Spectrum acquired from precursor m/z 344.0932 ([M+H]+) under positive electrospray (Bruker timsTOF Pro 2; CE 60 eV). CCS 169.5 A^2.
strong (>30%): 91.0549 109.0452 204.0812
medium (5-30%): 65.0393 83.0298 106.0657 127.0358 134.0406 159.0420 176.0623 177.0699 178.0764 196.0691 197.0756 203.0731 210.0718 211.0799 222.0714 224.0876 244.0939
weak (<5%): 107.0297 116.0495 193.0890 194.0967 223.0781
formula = C16H16F3NO2S
smiles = CS(=O)(=O)Cc1ccccc1NCc1ccccc1C(F)(F)F
